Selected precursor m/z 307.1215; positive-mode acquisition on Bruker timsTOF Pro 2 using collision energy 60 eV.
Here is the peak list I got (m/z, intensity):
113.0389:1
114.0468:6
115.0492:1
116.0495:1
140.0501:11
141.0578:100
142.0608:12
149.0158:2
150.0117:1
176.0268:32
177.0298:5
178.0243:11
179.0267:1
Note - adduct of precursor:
[M+H]+
What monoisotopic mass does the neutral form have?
306.1135
Elemental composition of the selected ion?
C16H20ClN2O2+
Fragment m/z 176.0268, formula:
C10H7ClN+
Interpret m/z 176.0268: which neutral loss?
C6H13NO2
Suggest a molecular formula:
C16H19ClN2O2
Functional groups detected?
alcohol; methoxy; tertiary amine; benzene ring; pyridine; pyrrolidine; aryl chloride
Candidate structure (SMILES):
COC1CC(CO)N(Cc2cc(Cl)cc3cccnc23)C1
Compound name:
[(2S,4S)-1-[(6-chloroquinolin-8-yl)methyl]-4-methoxypyrrolidin-2-yl]methanol
